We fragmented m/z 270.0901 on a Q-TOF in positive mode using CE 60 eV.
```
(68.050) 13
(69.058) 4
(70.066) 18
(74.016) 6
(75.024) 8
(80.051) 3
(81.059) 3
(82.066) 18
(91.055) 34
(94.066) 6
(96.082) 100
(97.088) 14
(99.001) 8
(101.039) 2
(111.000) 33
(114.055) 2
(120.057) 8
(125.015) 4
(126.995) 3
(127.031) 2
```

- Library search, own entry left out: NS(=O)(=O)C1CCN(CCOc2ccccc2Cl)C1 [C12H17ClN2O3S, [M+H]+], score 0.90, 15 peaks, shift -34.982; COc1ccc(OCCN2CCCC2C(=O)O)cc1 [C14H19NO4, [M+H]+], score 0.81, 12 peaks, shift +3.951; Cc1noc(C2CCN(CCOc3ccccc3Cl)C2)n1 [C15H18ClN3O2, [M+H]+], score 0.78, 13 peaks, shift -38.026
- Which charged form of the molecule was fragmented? [M+H]+
- What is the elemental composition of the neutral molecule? C13H16ClNO3
- Give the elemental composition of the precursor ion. C13H17ClNO3+
- Give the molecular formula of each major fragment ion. 111.000 C6H4Cl+; 96.082 C6H10N+; 91.055 C7H7+
- Informative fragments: 125.015 = chlorobenzyl; 70.066 = pyrrolinium (proline/pyrrolidine immonium)
- Which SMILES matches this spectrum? O=C(O)C1CCCN1CCOc1ccc(Cl)cc1
